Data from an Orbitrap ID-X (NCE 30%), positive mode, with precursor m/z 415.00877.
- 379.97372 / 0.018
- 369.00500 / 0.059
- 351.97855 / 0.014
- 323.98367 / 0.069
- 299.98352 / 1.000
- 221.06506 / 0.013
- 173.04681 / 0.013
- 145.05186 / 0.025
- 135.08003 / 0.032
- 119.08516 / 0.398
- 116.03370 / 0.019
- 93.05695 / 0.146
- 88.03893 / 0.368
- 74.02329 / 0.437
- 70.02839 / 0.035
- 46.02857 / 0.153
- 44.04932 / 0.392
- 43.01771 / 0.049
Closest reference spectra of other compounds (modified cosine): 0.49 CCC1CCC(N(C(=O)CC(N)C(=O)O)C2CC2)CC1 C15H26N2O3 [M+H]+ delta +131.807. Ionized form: [M+H]+. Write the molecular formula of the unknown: C16H13BrF2N2O4. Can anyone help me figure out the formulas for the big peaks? 299.98352 C12H9BrF2NO+; 88.03893 C3H6NO2+; 74.02329 C2H4NO2+; 46.02857 CH4NO+; 44.04932 C2H6N+. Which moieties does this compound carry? carboxylic acid; amide; primary amine; benzene ring; aryl fluoride; aryl bromide. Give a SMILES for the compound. NC(CC(=O)Nc1ccc(Oc2cc(F)c(F)cc2Br)cc1)C(=O)O.
